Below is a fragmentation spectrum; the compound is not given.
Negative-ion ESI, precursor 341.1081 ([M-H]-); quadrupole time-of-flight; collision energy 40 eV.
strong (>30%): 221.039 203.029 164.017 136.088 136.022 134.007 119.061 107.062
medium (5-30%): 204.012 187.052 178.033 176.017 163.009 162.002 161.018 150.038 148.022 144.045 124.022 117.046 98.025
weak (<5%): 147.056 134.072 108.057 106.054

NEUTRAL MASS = 342.1150
PRECURSOR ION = C17H17N4O2S-
FRAGMENTS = 136.088 C7H10N3-; 134.007 C7H4NS-; 107.062 C6H7N2-
FORMULA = C17H18N4O2S
RDBE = 11
GROUPS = amide, lactam, thioether, benzene ring, pyrrolidine, imidazole
SMILES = O=C1CSc2ccccc2N1CC(=O)N1CCCC1c1ncc[nH]1
NAME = 4-{2-[2-(1H-imidazol-2-yl)pyrrolidin-1-yl]-2-oxoethyl}-3,4-dihydro-2H-1,4-benzothiazin-3-one
